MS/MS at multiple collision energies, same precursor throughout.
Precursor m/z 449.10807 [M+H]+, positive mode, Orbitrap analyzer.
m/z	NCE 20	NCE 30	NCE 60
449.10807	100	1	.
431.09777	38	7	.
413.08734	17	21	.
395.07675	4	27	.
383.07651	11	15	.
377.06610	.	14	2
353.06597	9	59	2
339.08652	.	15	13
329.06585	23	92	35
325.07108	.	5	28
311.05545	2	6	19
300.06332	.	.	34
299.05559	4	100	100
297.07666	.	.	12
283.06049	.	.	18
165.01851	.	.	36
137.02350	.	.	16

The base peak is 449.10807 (C21H21O11+) when the collision energy is low and 299.05559 (C16H11O6+) when it is high.
Which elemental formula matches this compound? C21H20O11. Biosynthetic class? Shikimates and Phenylpropanoids; Flavonoids; Flavones. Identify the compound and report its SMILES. O=c1cc(-c2ccc(O)c(O)c2)oc2c(C3OC(CO)C(O)C(O)C3O)c(O)cc(O)c12. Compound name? Orientin.
